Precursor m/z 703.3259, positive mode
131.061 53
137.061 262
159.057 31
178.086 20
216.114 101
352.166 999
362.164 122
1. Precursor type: [2M+H]+
2. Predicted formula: C20H21N3O3
3. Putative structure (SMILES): c1ccnc2[nH]cc(CC(=O)N(Cc3ccc(O)c(OC)c3)C3CC3)c12
4. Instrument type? Bruker timsTOF Pro 2
5. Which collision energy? 60 eV
6. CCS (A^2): 251.7
